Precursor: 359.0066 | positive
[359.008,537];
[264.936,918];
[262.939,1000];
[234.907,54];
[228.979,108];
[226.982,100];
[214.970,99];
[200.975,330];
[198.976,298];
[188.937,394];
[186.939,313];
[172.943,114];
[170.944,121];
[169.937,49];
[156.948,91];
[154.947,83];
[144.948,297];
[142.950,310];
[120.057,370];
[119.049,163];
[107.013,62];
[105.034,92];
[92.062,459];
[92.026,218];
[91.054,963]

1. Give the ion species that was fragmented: [M+H]+
2. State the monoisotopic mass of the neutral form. 357.9987
3. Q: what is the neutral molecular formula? C13H15BrN2O3S
4. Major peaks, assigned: 262.939 C8H8BrO3S+, 198.976 C8H8BrO+, 170.944 C6H4BrO+, 142.950 C5H4Br+, 120.057 C8H8O+, 119.049 C8H7O+, 92.062 C7H8+, 91.054 C7H7+
5. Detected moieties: benzene ring; imidazole; aryl bromide
6. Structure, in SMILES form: CCOc1cc(S(=O)(=O)n2ccnc2CC)ccc1Br
7. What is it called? 1-(4-bromo-3-ethoxybenzenesulfonyl)-2-ethyl-1H-imidazole
8. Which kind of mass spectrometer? Bruker timsTOF Pro 2
9. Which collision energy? stepped 20/40/60 eV
10. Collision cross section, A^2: 172.3
